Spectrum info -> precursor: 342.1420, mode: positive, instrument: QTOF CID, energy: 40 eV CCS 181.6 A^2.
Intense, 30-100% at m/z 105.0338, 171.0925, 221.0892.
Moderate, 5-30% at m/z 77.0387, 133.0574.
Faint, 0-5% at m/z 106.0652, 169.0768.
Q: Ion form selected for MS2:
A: [M+H]+
Q: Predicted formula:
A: C19H17F2N3O
Q: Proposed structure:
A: O=C(NC(Cc1nccn1C(F)F)c1ccccc1)c1ccccc1
